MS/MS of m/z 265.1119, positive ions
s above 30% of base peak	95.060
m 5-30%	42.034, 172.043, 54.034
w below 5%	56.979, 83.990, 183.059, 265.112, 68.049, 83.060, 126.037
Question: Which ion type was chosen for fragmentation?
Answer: [M+H]+
Question: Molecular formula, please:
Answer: C12H16N4OS
Question: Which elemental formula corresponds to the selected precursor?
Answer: C12H17N4OS+
Question: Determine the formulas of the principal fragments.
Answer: 183.059 C8H11N2OS+; 95.060 C5H7N2+; 83.990 C3H2NS+; 42.034 C2H4N+
Question: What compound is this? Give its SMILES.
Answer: CC(C)c1nc(C(=O)NCc2cnn(C)c2)cs1
Question: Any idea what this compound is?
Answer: N-[(1-methyl-1H-pyrazol-4-yl)methyl]-2-(propan-2-yl)-1,3-thiazole-4-carboxamide
Question: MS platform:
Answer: Orbitrap ID-X, MSn scans merged into one pseudo-MS2
Question: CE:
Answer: NCE 20/30/40/60 merged
